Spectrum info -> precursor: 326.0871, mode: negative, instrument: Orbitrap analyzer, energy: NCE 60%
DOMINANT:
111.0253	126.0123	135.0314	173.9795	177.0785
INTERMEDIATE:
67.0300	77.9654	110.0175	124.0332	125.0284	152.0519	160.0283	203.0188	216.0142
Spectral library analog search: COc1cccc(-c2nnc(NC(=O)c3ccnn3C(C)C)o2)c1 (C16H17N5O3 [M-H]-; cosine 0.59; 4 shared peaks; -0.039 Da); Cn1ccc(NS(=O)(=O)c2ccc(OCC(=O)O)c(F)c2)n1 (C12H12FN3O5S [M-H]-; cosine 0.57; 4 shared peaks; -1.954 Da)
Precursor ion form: [M-H]-
So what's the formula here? C15H18FNO4S
Precursor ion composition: C15H17FNO4S-
Identify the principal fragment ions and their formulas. 216.0142 C8H7FNO3S-, 203.0188 C8H8FO3S-, 173.9795 C6H3FO3S-, 124.0332 C7H5FO-, 111.0253 C6H4FO-, 110.0175 C6H3FO-, 77.9654 NO2S-
